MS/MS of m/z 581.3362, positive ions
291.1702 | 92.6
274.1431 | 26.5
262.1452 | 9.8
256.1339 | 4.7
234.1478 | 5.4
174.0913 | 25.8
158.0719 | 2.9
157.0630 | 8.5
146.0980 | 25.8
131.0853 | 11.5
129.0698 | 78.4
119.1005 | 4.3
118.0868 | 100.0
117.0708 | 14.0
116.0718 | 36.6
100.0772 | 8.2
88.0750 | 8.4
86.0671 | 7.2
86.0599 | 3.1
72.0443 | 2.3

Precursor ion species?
[2M+H]+
Which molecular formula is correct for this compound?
C16H22N2O3
Assigned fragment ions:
291.1702 C16H23N2O3+, 174.0913 C11H12NO+, 129.0698 C10H9+, 118.0868 C5H12NO2+, 116.0718 C5H10NO2+
Diagnostic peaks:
100.0772 = methylene-morpholinium
Q: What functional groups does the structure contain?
amide; alcohol; secondary amine; benzene ring; morpholine
Elucidated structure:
O=C(Cc1cccc2c1CCNC2)N1CCOC(CO)C1
Which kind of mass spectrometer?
Bruker timsTOF Pro 2
Collision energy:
60 eV
Collision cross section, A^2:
242.6
